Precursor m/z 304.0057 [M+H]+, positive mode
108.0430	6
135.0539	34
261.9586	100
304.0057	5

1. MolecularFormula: C8H10IN5
2. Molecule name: 3-iodo-1-isopropyl-1H-pyrazolo[3,4-d]pyrimidin-4-amine
3. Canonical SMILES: n1c(I)c2c(N)ncnc2n1C(C)C
4. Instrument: Orbitrap ID-X
5. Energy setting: NCE 45%
